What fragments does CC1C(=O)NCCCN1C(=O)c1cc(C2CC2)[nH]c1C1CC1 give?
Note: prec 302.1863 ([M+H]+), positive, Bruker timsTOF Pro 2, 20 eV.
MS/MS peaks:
over 30% | 174.092
5 to 30% | 146.097, 274.192, 302.187
up to 5% | 127.087
CCS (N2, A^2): 175.6
